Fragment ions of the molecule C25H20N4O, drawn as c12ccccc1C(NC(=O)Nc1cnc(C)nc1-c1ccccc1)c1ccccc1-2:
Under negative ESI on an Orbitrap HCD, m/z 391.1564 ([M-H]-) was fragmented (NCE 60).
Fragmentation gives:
182.072:100 184.088:82 157.077:11
